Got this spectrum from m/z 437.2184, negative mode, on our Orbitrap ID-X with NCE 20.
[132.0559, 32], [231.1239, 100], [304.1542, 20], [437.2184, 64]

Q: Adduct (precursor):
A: [M-H]-
Q: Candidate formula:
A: C24H30N4O4
Q: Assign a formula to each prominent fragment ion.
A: 304.1542 C17H22NO4-
Q: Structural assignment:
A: C(C)Oc1ccc(CC(=O)NC(CCC)C(=O)Nc2nc3ccccc3[nH]2)cc1OCC
Q: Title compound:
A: N-(1H-1,3-BENZODIAZOL-2-YL)-2-[2-(3,4-DIETHOXYPHENYL)ACETAMIDO]PENTANAMIDE
